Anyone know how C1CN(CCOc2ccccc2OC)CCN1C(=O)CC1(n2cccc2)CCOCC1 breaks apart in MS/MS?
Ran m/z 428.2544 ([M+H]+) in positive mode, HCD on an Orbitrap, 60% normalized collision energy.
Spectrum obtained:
Product m/z	RA	Annotation
56.049	23	C3H6N+
68.049	29	C4H6N+
70.065	24	C4H8N+
84.080	29	C5H10N+
111.091	23	C6H11N2+
113.107	100	C6H13N2+
120.080	30	C8H10N+
139.086	41	C7H11N2O+
150.091	61	C9H12NO+
194.117	18	C11H16NO2+
237.160	48	C13H21N2O2+
263.139	33	C14H19N2O3+
